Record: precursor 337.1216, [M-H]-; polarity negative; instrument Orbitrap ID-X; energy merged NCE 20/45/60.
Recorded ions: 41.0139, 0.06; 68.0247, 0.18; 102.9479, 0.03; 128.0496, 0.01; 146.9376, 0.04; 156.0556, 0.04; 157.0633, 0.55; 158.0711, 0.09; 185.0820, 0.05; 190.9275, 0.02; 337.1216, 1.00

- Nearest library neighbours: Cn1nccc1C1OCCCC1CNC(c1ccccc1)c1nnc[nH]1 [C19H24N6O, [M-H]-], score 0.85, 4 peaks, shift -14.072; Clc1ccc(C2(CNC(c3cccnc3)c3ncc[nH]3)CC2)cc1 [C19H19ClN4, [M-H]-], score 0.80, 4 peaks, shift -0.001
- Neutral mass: 338.1298
- Deduce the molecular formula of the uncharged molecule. C19H19ClN4
- Elucidated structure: Clc1cccc(C2(CNC(c3ccccc3)c3ncn[nH]3)CC2)c1
